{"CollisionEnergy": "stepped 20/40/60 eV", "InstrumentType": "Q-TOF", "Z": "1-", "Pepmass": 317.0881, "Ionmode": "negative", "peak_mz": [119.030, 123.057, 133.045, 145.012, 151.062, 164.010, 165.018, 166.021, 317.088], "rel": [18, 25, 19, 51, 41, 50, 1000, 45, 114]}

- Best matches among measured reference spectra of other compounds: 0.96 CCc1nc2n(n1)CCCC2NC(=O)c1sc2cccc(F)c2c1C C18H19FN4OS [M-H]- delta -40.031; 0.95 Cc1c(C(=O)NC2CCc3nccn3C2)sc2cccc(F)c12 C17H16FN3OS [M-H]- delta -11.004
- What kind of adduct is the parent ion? [M-H]-
- Elemental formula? C15H15FN4OS
- Precursor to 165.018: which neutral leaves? C6H8N4O
- Structure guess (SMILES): Cc1c(C(=O)NCCCn2ccnn2)sc2cccc(F)c12
